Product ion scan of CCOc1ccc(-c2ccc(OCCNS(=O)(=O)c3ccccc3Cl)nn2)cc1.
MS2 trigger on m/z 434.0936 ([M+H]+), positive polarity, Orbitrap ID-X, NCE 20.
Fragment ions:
mz,intensity
174.961,6
217.097,71
218.004,100
434.093,18
